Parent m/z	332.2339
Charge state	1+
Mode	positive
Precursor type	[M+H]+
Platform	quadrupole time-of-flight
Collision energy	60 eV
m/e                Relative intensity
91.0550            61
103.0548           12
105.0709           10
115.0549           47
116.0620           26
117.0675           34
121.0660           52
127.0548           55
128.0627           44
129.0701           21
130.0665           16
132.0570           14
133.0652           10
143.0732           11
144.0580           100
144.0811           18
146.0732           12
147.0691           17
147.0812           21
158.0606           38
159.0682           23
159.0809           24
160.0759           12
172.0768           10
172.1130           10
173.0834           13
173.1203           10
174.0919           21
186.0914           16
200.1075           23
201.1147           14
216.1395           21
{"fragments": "159.0809 C11H11O+; 158.0606 C10H8NO+; 128.0627 C10H8+; 127.0548 C10H7+; 121.0660 C8H9O+; 116.0620 C9H8+; 115.0549 C9H7+; 91.0550 C7H7+", "formula": "C19H29N3O2", "groups": "methoxy, tertiary amine, urea, benzene ring, pyrrolidine", "smiles": "c1ccc(OC)cc1C1C(NC(=O)N(C)C(C)C)CCN1C1CC1"}
